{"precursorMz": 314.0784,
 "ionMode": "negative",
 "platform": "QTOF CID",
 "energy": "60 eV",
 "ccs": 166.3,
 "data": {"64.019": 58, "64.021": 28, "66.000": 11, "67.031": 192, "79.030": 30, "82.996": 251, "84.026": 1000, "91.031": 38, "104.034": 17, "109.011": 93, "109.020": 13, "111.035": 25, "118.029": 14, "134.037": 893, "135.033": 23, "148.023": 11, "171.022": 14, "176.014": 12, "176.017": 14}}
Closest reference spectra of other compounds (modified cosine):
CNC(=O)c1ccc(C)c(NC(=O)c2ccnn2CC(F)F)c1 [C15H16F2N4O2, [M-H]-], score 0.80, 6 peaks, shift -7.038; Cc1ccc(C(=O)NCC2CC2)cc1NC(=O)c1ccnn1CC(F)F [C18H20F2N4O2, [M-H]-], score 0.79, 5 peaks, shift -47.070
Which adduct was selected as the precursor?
[M-H]-
Neutral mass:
315.0853
Empirical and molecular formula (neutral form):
C13H15F2N3O2S
Propose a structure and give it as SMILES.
O=C(NC(CCO)c1cccs1)c1ccnn1CC(F)F
